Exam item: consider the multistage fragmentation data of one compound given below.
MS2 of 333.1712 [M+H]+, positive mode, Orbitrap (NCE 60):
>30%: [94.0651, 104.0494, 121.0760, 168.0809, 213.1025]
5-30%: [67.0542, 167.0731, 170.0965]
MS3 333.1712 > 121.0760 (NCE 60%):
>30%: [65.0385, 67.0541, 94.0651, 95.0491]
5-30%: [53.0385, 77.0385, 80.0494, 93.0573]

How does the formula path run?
C20H21N4O+ -(C13H12N2O)-> C7H9N2+
Formula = C20H20N4O
Smiles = O=C(NC1CCc2nc[nH]c2C1)c1cc(C2CC2)nc2ccccc12
